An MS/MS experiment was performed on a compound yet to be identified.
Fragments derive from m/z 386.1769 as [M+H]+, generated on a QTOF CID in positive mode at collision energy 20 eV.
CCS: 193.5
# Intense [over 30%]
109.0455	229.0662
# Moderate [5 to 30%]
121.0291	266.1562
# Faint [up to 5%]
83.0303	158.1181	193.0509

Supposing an [M+H]+ ion, M works out to 386.1769 - 1.0073 = 385.1696 Da.
Accurate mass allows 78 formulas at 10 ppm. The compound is C22H24FNO4 (+1.8 ppm, 11 rings plus double bonds).
My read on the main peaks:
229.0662 C14H10FO2+, loss of C8H15NO2
193.0509 C10H9O4+, loss of C12H16FN
109.0455 C7H6F+, loss of C15H19NO4; fluorobenzyl
Matched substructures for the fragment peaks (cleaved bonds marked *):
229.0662 *C(=O)c1ccccc1OCc1ccc(F)cc1
193.0509 *Oc1ccccc1C(=O)OC(C)C(*)=O
109.0455 *Cc1ccc(F)cc1
Identified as CC(OC(=O)c1ccccc1OCc1ccc(F)cc1)C(=O)NC1CCCC1 (molecular formula C22H24FNO4).
